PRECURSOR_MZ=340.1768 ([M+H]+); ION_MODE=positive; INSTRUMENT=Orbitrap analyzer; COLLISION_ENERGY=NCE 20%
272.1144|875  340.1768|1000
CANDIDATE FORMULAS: C18H21N5O2 (0.0 ppm), C18H29NOS2 (+1.4 ppm), C12H27Cl2N7 (-2.9 ppm), C15H22FN5O3 (-3.4 ppm); 17 CHNOPSFCl formulas within 5 ppm
FORMULA: C18H21N5O2
FRAGMENTS: 272.1144 C13H14N5O2+
SMILES: COc1ccc(Nc2ncnc3c2ncn3C)cc1OC1CCCC1
